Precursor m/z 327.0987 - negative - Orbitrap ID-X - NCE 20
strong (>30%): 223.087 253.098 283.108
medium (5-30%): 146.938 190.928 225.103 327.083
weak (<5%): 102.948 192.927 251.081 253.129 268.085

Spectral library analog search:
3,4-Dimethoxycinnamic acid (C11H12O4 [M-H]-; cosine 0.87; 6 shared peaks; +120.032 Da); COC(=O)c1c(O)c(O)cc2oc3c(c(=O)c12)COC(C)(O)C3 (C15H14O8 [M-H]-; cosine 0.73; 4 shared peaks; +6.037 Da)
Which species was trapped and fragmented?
[M-H]-
MolecularFormula:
C17H16N2O5
Proposed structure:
c1(OC)cc2c(cc1OC)nc(O)c1c(C)nc(C)c(C(=O)O)c12
Which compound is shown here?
8,9-dimethoxy-2,4-dimethyl-5-oxo-5,6-dihydrobenzo[c][2,7]naphthyridine-1-carboxylic acid
